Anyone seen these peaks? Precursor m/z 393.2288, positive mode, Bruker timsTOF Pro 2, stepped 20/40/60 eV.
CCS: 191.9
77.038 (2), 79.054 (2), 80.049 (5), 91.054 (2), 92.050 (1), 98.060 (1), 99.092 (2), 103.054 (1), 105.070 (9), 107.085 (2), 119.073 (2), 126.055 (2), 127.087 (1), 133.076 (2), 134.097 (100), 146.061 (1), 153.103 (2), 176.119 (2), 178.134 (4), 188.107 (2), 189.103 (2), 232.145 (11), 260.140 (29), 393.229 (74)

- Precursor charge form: [M+H]+
- What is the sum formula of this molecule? C23H28N4O2
- Structural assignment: Cc1cccc(N2CC(C(=O)N3CCN(Cc4ccncc4)CC3)CC2=O)c1C
